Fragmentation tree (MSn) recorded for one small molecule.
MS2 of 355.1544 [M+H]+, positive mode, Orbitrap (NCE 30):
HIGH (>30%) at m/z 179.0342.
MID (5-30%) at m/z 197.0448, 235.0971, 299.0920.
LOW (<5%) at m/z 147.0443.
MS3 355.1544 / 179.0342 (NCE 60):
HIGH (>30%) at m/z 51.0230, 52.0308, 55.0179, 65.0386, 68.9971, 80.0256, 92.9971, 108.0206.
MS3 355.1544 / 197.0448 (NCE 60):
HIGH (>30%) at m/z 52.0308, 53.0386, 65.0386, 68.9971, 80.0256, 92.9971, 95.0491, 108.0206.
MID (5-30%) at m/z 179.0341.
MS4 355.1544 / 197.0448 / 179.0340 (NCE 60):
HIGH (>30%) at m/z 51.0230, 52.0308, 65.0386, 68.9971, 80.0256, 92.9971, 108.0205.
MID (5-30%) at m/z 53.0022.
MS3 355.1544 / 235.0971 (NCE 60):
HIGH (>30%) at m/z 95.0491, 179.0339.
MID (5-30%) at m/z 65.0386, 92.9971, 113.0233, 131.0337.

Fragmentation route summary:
C21H23O5+, minus C12H16O gives C9H7O4+
C21H23O5+, minus C8H8O gives C13H15O4+
Composition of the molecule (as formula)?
C21H22O5
Identify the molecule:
Isoxanthohumol(Sophora)
Tentative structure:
COc1cc(O)c(CC=C(C)C)c2c1C(=O)CC(c1ccc(O)cc1)O2
